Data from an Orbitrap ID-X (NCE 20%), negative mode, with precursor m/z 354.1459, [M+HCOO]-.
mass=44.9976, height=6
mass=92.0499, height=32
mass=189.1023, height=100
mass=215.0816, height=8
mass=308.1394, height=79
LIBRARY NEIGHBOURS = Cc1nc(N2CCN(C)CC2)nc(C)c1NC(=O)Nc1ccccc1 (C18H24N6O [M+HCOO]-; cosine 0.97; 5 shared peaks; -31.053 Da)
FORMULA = C18H19N3O2
NEUTRAL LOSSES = CH2O2 (formic acid from the adduct) to 308.1394
SMILES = Cc1ccc(NC(=O)Nc2ccccc2)cc1N1CCCC1=O
